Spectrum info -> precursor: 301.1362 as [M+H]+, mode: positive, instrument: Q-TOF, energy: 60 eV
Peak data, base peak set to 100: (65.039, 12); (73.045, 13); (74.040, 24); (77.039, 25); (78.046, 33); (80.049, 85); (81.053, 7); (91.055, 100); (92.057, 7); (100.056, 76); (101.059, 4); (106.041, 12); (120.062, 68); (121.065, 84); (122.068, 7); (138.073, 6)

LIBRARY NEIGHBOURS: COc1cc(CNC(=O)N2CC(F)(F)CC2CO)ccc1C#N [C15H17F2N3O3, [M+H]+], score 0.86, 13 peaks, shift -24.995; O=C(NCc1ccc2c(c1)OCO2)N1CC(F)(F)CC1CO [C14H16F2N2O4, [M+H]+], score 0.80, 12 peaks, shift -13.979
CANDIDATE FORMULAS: C7H18F2N8OS (-1.0 ppm), C14H18F2N2O3 (+1.2 ppm), C19H21ClO (+2.8 ppm), C9H22ClFN6S (-3.3 ppm); 36 CHNOPSFCl formulas within 10 ppm
FORMULA: C14H18F2N2O3
RDBE: 6
SMILES: C1(F)(F)CC(CO)N(C(=O)NCc2cccc(OC)c2)C1
